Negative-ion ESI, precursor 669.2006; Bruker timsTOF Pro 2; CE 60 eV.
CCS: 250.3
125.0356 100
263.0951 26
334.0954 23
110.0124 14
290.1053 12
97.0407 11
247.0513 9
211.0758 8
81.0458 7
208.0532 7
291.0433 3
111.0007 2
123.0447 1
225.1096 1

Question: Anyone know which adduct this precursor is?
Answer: [2M-H]-
Question: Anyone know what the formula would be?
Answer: C16H18ClN3O3
Question: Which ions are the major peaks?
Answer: 125.0356 C5H5N2O2-; 97.0407 C4H5N2O-; 81.0458 C4H5N2-
Question: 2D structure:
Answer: CC(C)C(NC(=O)c1cc(C(=O)O)nn1C)c1ccc(Cl)cc1
